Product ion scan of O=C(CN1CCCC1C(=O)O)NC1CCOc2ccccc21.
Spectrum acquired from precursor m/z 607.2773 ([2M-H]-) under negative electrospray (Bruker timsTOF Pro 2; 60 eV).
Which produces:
      m/z intensité attribution
=============================
  110.059     0.042   C6H8NO-
  120.047     0.076
  125.072     0.041  C6H9N2O-
  126.056     0.080  C6H8NO2-
  127.086     0.046 C6H11N2O-
  231.113     0.404 C13H15N2O2-
  285.125     0.060 C16H17N2O3-
  303.135     1.000 C16H19N2O4-
